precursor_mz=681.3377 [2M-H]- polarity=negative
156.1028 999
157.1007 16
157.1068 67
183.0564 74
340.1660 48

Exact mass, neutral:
341.1739
What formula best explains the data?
C19H23N3O3
Annotate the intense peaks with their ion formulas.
340.1660 C19H22N3O3-; 183.0564 C11H7N2O-; 156.1028 C8H14NO2-
Which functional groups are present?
carboxylic acid; amide; benzene ring; piperidine; pyrazole
Putative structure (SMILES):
O=C(O)CCC1CCCN(C(=O)Cc2ccc(-n3cccn3)cc2)C1
Which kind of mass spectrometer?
Bruker timsTOF Pro 2
Which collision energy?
60 eV
Collision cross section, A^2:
253.0
